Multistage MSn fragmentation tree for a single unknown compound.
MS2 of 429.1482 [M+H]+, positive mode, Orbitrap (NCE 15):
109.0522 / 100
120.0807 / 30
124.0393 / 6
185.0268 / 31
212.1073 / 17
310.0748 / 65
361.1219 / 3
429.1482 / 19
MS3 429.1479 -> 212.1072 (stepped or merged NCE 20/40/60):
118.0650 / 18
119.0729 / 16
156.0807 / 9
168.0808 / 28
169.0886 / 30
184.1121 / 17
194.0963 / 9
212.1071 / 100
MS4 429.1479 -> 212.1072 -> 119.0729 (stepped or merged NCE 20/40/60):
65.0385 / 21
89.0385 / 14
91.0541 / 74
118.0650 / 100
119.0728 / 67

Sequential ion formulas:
C22H25N2O5S+ -(C8H11NO4S)-> C14H14NO+ -(C6H5O)-> C8H9N+
Formula	C22H24N2O5S
Smiles	O=S(=O)(NCC(c1ccco1)N1CCc2ccccc21)c1cc(OC)ccc1OC
